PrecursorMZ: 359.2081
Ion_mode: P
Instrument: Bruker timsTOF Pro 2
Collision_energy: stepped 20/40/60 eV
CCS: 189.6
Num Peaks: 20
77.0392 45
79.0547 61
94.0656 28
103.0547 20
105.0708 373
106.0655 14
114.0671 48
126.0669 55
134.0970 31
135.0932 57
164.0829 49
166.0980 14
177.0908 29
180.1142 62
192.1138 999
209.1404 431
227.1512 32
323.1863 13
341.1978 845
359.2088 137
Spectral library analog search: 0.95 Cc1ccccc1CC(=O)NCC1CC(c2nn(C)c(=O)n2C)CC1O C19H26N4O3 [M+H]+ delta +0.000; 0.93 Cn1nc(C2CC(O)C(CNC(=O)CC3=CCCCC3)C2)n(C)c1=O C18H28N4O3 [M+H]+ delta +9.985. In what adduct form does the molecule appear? [M+H]+. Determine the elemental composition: C19H26N4O3. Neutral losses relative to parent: H2O (water) to 341.1978. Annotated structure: C1(CNC(=O)Cc2cccc(C)c2)CC(c2nn(C)c(=O)n2C)CC1O.
